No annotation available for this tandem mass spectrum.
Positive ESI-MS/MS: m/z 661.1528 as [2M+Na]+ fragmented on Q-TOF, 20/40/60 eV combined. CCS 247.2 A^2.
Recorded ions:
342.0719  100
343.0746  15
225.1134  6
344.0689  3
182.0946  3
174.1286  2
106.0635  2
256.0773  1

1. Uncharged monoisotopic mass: 319.0813
2. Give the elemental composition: C15H17N3OS2
3. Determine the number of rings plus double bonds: 9
4. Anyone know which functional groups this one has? amide; thioether; benzene ring; piperidine
5. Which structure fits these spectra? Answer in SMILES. O=C(C(Sc1nncs1)c1ccccc1)N1CCCCC1
